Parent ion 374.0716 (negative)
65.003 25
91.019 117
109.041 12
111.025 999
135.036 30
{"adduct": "[M-H]-", "formula": "C18H15ClFN3O3", "fragments": "111.025 C6H4FO-, 91.019 C6H3O-", "smiles": "CCC(Oc1ccccc1F)C(=O)Nc1nonc1-c1ccc(Cl)cc1", "name": "N-[4-(4-chlorophenyl)-1,2,5-oxadiazol-3-yl]-2-(2-fluorophenoxy)butanamide", "instrument": "Bruker timsTOF Pro 2", "collision_energy": "60 eV", "ccs": "181.7"}
